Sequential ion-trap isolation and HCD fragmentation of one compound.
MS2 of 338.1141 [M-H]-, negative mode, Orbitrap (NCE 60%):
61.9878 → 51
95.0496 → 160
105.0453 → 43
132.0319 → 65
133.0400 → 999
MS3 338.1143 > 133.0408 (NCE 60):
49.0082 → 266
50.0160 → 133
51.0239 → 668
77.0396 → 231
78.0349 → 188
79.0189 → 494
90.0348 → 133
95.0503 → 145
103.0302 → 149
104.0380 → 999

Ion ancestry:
C18H16N3O4- -(C11H11NO3)-> C7H5N2O-
FORMULA	C18H17N3O4
SMILES	C(=O)(OC)c1ccc(C(=O)NCCn2cc(-c3ccco3)cn2)cc1
